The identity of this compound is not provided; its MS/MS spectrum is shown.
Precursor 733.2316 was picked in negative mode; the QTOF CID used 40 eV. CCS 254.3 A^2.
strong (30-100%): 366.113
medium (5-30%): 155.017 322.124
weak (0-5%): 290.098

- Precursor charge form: [2M-H]-
- What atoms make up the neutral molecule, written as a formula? C16H21N3O5S
- Structural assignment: C(=O)(O)c1ccc(S(=O)(=O)Nc2c(C)nn(CCOC)c2C)c(C)c1
